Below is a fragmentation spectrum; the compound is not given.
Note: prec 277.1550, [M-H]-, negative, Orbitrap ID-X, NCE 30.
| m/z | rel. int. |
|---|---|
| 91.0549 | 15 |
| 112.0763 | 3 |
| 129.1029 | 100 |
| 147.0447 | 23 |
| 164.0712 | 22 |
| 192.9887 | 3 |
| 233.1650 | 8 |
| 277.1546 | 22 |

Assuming [M-H]-, what neutral mass results? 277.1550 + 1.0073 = 278.1623 Da.
A 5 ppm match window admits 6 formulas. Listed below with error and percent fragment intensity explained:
C10H23ClN6O +0.3 ppm, 72%
C15H22N2O3 -2.8 ppm, 98%
C8H19FN8O2 +2.8 ppm, 94%
Highest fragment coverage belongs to C15H22N2O3, which deviates by -2.8 ppm and has RDBE 6.
Going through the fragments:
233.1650 C14H21N2O-, loss of carbon dioxide (CO2)
164.0712 C9H10NO2-, loss of C6H11NO
147.0447 C9H7O2-, loss of C6H14N2O
129.1029 C6H13N2O-, loss of C9H8O2
91.0549 C7H7-, loss of C8H14N2O3
So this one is H-leu-phe-oh, C15H22N2O3, with SMILES CC(C)CC(N)C(=O)NC(Cc1ccccc1)C(=O)O.
Is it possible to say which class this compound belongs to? Organic acids and derivatives > Carboxylic acids and derivatives > Amino acids, peptides, and analogues
